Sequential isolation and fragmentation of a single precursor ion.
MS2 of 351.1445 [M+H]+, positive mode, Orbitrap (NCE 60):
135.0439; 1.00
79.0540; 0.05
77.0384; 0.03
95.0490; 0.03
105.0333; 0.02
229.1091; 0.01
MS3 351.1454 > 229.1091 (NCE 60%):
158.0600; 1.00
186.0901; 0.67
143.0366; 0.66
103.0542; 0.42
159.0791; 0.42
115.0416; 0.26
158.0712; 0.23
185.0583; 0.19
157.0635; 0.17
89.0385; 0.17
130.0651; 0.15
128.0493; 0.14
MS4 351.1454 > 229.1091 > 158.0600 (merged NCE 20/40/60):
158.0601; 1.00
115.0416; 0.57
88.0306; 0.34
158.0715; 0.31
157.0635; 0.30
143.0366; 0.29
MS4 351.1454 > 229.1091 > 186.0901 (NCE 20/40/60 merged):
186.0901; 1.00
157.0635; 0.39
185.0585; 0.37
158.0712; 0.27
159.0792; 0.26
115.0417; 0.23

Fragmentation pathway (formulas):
C19H19N4O3+ -(C7H6O2)-> C12H13N4O+ -(C2H3O)-> C10H10N4+
Formula	C19H18N4O3
Class	Pyrimidines and pyrimidine derivatives
Smiles	O1COc2ccc(CNc3cc(-c4cccc(OC)c4)nc(N)n3)cc21
